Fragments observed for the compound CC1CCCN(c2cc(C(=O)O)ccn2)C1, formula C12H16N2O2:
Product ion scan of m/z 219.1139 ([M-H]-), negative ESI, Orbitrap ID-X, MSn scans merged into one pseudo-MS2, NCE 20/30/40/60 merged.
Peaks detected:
strong (>30%): 219.113
medium (5-30%): 175.124
weak (<5%): 161.035
